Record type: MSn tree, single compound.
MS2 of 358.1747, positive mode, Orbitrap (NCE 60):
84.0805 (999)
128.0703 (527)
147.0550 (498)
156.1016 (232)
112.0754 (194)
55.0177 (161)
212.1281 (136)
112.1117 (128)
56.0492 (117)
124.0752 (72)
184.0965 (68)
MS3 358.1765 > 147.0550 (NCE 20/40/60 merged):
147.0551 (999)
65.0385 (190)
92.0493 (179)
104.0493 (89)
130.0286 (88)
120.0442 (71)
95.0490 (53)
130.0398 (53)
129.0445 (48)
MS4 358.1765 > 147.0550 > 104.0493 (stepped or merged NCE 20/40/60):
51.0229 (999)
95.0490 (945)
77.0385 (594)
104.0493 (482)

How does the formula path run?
C19H24N3O4+ -(C11H17NO3)-> C8H7N2O+ -(CHNO)-> C7H6N+
{"adduct": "[M+H]+", "formula": "C19H23N3O4", "smiles": "CCOC(=O)C1CCCN(C(=O)CCn2cnc3ccccc3c2=O)C1"}
